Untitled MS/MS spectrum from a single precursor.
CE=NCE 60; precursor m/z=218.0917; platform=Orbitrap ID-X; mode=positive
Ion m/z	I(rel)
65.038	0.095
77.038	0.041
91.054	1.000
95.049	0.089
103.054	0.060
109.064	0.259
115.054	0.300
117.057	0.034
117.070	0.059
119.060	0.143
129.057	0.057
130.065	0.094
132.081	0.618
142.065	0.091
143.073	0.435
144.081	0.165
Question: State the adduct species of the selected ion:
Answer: [M+H]+
Question: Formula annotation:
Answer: C11H11N3O2
Question: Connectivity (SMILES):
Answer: c1cc(-n2nnc(C(=O)O)c2C)ccc1C
